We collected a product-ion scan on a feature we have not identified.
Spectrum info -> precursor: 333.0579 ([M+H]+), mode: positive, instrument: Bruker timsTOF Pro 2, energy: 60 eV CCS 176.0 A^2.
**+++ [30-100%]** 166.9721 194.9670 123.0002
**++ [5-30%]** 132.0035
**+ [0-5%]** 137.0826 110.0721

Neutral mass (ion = [M+H]+): 333.0579 - 1.0073 = 332.0506 Da.
103 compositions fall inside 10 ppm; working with C15H13ClN4OS (+2.3 ppm; RDBE 11).
Peak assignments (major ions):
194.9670 C9H4ClOS+, loss of C6H10N4
166.9721 C8H4ClS+, loss of C7H10N4O
132.0035 C8H4S+, loss of C7H10ClN4O
Each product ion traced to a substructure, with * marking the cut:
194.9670 *C(=O)c1sc2ccccc2c1Cl
166.9721 *c1sc2ccccc2c1Cl
132.0035 *c1sc2ccccc2c1*
Output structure Cc1nnc2n1CCN(C(=O)c1sc3ccccc3c1Cl)C2, formula C15H13ClN4OS.
